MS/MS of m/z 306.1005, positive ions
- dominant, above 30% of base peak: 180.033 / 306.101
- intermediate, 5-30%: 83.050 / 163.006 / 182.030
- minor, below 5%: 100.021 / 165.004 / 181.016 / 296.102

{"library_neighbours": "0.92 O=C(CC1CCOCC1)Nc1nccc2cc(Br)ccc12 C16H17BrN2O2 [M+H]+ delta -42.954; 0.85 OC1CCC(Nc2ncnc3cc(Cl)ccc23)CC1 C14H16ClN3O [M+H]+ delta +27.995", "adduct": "[M+H]+", "formula": "C15H16ClN3O2", "groups": "amide; pyridine; aryl chloride", "smiles": "O=C(CCC1CCOC1)Nc1ccc2cc(Cl)cnc2n1", "instrument": "Bruker timsTOF Pro 2", "collision_energy": "stepped 20/40/60 eV", "ccs": "167.8"}
